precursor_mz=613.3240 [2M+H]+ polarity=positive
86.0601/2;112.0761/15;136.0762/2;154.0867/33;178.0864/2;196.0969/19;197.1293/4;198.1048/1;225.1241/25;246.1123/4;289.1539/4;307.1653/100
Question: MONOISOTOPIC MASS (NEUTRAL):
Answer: 306.1580
Question: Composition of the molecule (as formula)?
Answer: C16H22N2O4
Question: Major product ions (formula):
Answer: 307.1653 C16H23N2O4+, 225.1241 C11H17N2O3+, 154.0867 C8H12NO2+
Question: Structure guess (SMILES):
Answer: O=C1CCCCC(CC(=O)N2CCOC(c3ccco3)C2)N1
Question: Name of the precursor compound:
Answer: 7-{2-[2-(furan-2-yl)morpholin-4-yl]-2-oxoethyl}azepan-2-one
Question: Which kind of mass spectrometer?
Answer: Bruker timsTOF Pro 2
Question: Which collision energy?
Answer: stepped 20/40/60 eV
Question: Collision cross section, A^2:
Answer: 233.7
